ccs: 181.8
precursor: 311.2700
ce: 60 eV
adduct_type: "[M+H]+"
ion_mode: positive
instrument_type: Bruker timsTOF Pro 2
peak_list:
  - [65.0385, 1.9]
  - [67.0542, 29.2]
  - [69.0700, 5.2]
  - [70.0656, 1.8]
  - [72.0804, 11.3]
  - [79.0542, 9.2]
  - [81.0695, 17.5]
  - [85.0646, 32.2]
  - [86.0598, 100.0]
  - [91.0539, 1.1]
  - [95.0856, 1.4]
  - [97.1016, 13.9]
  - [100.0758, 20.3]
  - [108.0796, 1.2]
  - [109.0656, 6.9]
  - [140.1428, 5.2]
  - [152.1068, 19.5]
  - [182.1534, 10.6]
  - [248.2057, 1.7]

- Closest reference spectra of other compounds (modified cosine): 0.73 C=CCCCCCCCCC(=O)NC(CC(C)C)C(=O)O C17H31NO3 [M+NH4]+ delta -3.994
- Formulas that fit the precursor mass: C18H34N2O2 (+2.2 ppm), C11H31FN8O (+7.2 ppm), C13H32F2N6 (-9.4 ppm)
- Proposed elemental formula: C18H34N2O2
- Fragment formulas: 100.0758 C5H10NO+, 85.0646 C5H9O+, 67.0542 C5H7+
- Which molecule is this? N-(cyclohexylmethyl)-N-[2-(dimethylamino)ethyl]-2-(1-hydroxycyclopentyl)acetamide
- Give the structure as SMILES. CN(C)CCN(CC1CCCCC1)C(=O)CC1(O)CCCC1
